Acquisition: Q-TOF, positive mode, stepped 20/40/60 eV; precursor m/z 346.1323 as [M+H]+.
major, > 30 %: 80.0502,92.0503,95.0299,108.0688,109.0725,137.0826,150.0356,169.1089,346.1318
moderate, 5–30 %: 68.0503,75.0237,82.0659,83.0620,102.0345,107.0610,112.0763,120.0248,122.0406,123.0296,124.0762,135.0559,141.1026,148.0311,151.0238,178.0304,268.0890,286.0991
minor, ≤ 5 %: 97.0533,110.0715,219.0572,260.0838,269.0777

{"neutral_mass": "345.1237", "fragments": "178.0304 C9H5FNO2+; 169.1089 C7H13N4O+; 150.0356 C8H5FNO+; 137.0826 C6H9N4+; 124.0762 C7H10NO+; 122.0406 C7H5FN+; 112.0763 C6H10NO+; 82.0659 C5H8N+", "formula": "C16H16FN5O3", "smiles": "COC1CN(C(=O)Cc2noc3ccc(F)cc23)CC1c1c[nH]nn1"}
